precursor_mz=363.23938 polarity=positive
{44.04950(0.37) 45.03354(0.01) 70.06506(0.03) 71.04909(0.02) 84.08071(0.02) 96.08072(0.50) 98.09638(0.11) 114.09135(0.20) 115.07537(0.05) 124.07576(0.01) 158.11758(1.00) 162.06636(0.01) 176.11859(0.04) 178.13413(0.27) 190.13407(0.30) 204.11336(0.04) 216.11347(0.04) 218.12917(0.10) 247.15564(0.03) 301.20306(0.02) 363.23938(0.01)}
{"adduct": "[M+H]+", "candidate_formulas": "C19H30N4O3 (+0.9 ppm), C19H38O2S2 (+2.2 ppm), C16H31FN4O4 (-2.3 ppm), C18H35ClN2O3 (-4.2 ppm), C14H30F4N4O2 (+4.5 ppm); 11 CHNOPSFCl formulas within 5 ppm", "formula": "C19H30N4O3", "precursor_ion": "C19H31N4O3+", "smiles": "O=C(CN1CCC(OCCO)CC1)Nc1ccc(N2CCCCC2)nc1", "instrument": "Orbitrap ID-X", "collision_energy": "NCE 45"}
